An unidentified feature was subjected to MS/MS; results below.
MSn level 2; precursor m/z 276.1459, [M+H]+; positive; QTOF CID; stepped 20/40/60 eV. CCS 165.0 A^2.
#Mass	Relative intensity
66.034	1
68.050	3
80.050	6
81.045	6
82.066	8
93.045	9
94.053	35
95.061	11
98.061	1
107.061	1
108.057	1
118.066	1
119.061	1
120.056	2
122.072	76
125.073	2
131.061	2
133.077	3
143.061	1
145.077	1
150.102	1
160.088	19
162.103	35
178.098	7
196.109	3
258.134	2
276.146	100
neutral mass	275.1382
precursor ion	C13H18N5O2+
fragments	162.103 C9H12N3+; 122.072 C6H8N3+; 94.053 C5H6N2+
formula	C13H17N5O2
rdbe	8
groups	alcohol, tertiary amine, pyrrolidine, pyrazole, pyrimidine
name	(3R,4R)-4-[(1-methyl-1H-pyrazol-4-yl)oxy]-1-[(pyrimidin-2-yl)methyl]pyrrolidin-3-ol
smiles	Cn1cc(OC2CN(Cc3ncccn3)CC2O)cn1
